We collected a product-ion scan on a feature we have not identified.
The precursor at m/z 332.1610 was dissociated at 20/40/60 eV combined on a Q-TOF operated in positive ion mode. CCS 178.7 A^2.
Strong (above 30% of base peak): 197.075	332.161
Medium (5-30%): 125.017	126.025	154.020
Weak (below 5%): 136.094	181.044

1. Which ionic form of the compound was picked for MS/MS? [M+H]+
2. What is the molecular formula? C15H23F2N3OS
3. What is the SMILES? Cc1nc(CC(C)C)c(NC(=O)N2CCCC(F)(F)CC2)s1
